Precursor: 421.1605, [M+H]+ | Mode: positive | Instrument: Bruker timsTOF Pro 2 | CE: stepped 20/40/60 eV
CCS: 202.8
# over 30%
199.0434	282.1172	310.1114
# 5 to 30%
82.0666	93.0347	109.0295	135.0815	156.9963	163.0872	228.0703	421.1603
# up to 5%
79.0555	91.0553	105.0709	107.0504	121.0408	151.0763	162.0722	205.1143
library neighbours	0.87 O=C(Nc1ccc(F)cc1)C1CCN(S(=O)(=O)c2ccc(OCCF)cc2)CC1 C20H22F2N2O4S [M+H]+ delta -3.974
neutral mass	420.1519
formula	C21H25FN2O4S
precursor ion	C21H26FN2O4S+
fragments	310.1114 C15H20NO4S+; 162.0722 C10H9FN+; 82.0666 C5H8N+
smiles	CCCOc1ccc(S(=O)(=O)N2CCC(C(=O)Nc3ccc(F)cc3)CC2)cc1
name	N-(4-fluorophenyl)-1-(4-propoxybenzenesulfonyl)piperidine-4-carboxamide
